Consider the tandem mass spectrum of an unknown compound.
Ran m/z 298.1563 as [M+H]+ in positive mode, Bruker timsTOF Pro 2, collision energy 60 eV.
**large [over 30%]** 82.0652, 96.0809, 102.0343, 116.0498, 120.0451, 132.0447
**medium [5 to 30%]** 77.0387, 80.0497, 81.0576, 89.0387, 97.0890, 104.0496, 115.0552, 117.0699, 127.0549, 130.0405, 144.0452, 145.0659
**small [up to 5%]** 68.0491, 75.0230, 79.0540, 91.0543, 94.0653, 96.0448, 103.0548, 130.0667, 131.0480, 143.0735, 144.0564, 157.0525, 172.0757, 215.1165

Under [M+H]+, neutral M equals 298.1563 - 1.0073 = 297.1490 Da.
With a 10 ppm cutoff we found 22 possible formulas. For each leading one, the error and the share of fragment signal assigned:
C10H19N9S +2.1 ppm, 90%
C17H19N3O2 +4.4 ppm, 100%
C12H20ClN7 +7.2 ppm, 92%
C10H16FN9O +9.6 ppm, 100%
Candidate C17H19N3O2 preferred (+4.4 ppm, RDBE 10); candidates such as C10H16FN9O achieve the same coverage only with more heteroatom kinds.
Interpretation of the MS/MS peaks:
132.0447 C8H6NO+, loss of C9H14N2O
116.0498 C8H6N+, loss of C9H14N2O2
102.0343 C7H4N+, loss of C10H16N2O2
96.0809 C6H10N+, loss of C11H10N2O2
82.0652 C5H8N+, loss of C12H12N2O2
Each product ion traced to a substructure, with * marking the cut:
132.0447 *C(*)Oc1ccc(C#N)cc1
102.0343 *c1ccc(C#N)cc1
96.0809 *CN1CCC(*)CC1
82.0652 *C1CCN(*)CC1
Match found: C17H19N3O2 / Cc1cc(CN2CCC(Oc3ccc(C#N)cc3)CC2)no1
